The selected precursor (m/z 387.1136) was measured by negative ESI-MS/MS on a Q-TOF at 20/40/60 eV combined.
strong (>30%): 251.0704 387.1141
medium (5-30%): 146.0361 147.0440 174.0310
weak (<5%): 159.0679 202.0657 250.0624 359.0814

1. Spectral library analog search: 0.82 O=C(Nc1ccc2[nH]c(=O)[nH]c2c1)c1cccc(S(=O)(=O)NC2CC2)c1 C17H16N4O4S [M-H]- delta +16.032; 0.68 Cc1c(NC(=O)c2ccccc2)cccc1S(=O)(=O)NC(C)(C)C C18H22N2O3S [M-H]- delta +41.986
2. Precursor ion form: [M-H]-
3. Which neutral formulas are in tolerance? C18H26ClFN2S2 (-0.3 ppm), C18H20N4O4S (+0.9 ppm), C20H21ClF4O (-2.1 ppm), C11H22F6N4S2 (+4.8 ppm), C13H18ClFN8O3 (+8.8 ppm); 147 CHNOPSFCl formulas within 10 ppm
4. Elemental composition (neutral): C18H20N4O4S
5. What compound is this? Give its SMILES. CCN(CC)S(=O)(=O)c1cccc(C(=O)Nc2ccc3[nH]c(=O)[nH]c3c2)c1
